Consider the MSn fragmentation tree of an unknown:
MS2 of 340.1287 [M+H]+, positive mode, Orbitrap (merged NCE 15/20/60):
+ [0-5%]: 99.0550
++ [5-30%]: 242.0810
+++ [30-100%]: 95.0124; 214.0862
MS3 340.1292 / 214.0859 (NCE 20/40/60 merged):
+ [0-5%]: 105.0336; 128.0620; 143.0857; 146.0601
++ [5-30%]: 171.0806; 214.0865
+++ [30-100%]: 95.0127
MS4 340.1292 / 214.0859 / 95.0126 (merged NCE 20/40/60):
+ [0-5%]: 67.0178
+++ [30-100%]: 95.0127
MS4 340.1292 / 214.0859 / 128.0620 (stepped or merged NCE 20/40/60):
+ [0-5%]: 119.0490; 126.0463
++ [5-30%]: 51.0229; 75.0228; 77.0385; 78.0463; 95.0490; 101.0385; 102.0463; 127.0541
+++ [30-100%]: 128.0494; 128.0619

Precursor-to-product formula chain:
C18H18N3O4+, minus C5H6N2O2 gives C13H12NO2+, minus C8H9N gives C5H3O2+
FORMULA: C18H17N3O4
SMILES: Cc1cc(NC(=O)C(Cc2ccccc2)NC(=O)c2ccco2)no1
